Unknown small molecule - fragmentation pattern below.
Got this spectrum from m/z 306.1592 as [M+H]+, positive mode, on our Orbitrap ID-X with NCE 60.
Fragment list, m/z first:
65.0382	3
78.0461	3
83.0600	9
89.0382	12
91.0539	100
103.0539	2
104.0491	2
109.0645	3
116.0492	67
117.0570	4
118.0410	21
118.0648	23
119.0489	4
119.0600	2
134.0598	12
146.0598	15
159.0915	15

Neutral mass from [M+H]+: 306.1592 - 1.0073 = 305.1519 Da.
Only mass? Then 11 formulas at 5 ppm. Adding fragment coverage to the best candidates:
C14H19F4N3 +1.4 ppm, 54%
C9H17F2N9O -1.6 ppm, 68%
C12H16FN9 +2.1 ppm, 82%
C19H19N3O -2.9 ppm, 100%
With C19H19N3O, the peak at m/z 146.0598 becomes C9H8NO+; with C12H16FN9 it stays unassigned.
Fragment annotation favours C19H19N3O, with a -2.9 ppm error and RDBE of 12.
Explained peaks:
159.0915 C10H11N2+, loss of C9H9NO
146.0598 C9H8NO+, loss of C10H12N2
118.0648 C8H8N+, loss of C11H12N2O
116.0492 C8H6N+, loss of C11H14N2O
91.0539 C7H7+, loss of C12H13N3O; benzyl/tropylium
Substructures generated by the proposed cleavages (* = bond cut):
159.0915 *N1N=C(C)CC1c1ccccc1
146.0598 *C(C#N)c1ccccc1OC
116.0492 *c1ccccc1C(*)C#N
91.0539 *C(*)c1ccccc1
Final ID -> COc1ccccc1C(C#N)N1N=C(C)CC1c1ccccc1 | C19H19N3O
Without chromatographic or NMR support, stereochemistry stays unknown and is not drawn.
